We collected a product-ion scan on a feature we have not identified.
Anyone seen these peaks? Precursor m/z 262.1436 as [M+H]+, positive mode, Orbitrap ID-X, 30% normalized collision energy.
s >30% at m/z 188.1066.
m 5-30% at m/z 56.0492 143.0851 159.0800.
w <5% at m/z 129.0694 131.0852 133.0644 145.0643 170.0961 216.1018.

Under [M+H]+, neutral M equals 262.1436 - 1.0073 = 261.1363 Da.
Considering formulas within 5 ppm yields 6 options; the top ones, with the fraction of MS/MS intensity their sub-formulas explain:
C15H19NO3 -0.7 ppm, 100%
C10H20ClN5O +2.6 ppm, 81%
C9H20N5O2P +3.3 ppm, 96%
Fragment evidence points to C15H19NO3; deviation -0.7 ppm, 7 rings plus double bonds.
The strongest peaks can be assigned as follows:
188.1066 C12H14NO+, loss of C3H6O2
159.0800 C11H11O+, loss of C4H9NO2
143.0851 C11H11+, loss of C4H9NO3
56.0492 C3H6N+, loss of C12H14O3
Likely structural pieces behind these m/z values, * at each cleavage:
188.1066 *CN1C(=O)CC(c2ccccc2)C1C
159.0800 *C(=O)CC(c1ccccc1)C(*)C
Everything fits Ethyl 2-(2-methyl-5-oxo-3-phenylpyrrolidin-1-yl)acetate, C15H19NO3, SMILES CCOC(=O)CN1C(=O)CC(c2ccccc2)C1C.
